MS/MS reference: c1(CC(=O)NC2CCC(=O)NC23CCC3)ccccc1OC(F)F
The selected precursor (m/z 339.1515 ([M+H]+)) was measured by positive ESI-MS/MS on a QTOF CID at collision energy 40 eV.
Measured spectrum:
| m/z | rel. int. | ion |
|---|---|---|
| 138.092 | 100 | C8H12NO+ |
| 157.046 | 45 | C8H7F2O+ |
| 109.045 | 39 | C7H6F+ |
| 82.066 | 20 | C5H8N+ |
| 110.097 | 18 | C7H12N+ |
| 95.086 | 16 | C7H11+ |
| 94.065 | 13 | C6H8N+ |
| 110.061 | 10 | C6H8NO+ |
